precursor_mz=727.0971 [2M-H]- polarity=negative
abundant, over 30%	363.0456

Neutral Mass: 364.0529
Formula: C16H13FN2O5S
Fragments: 363.0456 C16H12FN2O5S-
Instrument: Bruker timsTOF Pro 2
Collision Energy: 20 eV
Ccs: 236.0
